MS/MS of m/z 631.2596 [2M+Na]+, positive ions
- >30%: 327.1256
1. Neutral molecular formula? C15H20N4OS
2. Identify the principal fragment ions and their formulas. 327.1256 C15H20N4NaOS+
3. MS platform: Bruker timsTOF Pro 2
4. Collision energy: 40 eV
5. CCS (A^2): 245.8
